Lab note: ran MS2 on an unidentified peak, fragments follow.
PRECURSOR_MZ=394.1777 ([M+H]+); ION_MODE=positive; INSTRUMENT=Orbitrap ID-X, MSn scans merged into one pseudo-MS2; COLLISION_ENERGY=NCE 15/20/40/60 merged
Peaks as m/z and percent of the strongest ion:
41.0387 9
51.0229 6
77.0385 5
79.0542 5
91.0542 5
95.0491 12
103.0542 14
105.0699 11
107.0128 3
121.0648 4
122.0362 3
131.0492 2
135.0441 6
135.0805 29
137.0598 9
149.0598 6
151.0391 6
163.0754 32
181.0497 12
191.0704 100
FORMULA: C22H23N3O4
SMILES: C=CCOc1cc(OC)ccc1C(=O)NC(C)c1nc(Cc2ccccc2)no1
